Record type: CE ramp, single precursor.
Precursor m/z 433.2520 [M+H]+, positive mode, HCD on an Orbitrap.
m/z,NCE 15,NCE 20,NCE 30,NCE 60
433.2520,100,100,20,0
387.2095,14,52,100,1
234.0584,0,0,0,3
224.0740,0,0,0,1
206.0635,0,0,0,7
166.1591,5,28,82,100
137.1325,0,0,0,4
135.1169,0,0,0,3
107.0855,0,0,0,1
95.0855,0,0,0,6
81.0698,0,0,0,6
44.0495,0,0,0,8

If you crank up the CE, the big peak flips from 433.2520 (C24H37N2O3S+) to 166.1591 (C11H20N+).
Question: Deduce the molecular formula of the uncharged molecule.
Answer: C24H36N2O3S
Question: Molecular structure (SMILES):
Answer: CCOC(=O)c1c(NC(=O)CN2CC3(C)CC2CC(C)(C)C3)sc2c1CCC(C)C2
